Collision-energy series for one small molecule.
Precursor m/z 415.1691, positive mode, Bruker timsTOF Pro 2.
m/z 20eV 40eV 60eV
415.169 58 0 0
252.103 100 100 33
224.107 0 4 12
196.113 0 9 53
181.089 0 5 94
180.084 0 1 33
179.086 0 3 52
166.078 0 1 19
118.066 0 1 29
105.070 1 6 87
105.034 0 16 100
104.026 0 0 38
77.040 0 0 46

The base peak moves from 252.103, C16H14NO2+, at the lowest energy to 105.034, C7H5O+, at the highest.
ADDUCT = [M+H]+
FORMULA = C22H26N2O4S
SMILES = Cc1cccc(CNC(=O)c2ccc(C(=O)N3CCCC(S(C)(=O)=O)C3)cc2)c1
NAME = 4-(3-methanesulfonylpiperidine-1-carbonyl)-N-[(3-methylphenyl)methyl]benzamide
